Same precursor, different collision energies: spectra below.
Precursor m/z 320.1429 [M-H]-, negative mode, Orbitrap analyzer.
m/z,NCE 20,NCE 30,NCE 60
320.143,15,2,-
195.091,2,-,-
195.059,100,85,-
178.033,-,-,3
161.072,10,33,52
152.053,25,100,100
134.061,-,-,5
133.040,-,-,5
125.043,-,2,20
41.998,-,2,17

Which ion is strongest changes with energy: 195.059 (C9H11N2OS-) at the low end, 152.053 (C8H10NS-) at the high end.
fragments: 195.059 C9H11N2OS-; 152.053 C8H10NS-; 41.998 CNO-
formula: C16H23N3O2S
smiles: C1(NC(=O)Nc2sc3c(c2C(N)=O)CCCC3)CCCCC1
